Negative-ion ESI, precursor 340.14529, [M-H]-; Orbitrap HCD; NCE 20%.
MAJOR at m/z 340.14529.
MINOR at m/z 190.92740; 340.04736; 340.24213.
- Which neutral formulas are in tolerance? C14H20F5N3O (-0.3 ppm), C12H17F2N9O (+0.5 ppm), C22H19N3O (-0.7 ppm), C11H21F6N3O2 (-3.6 ppm), C19H20FN3O2 (-4.1 ppm); 23 CHNOPSFCl formulas within 5 ppm
- Chemical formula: C22H19N3O
- Formula, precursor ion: C22H18N3O-
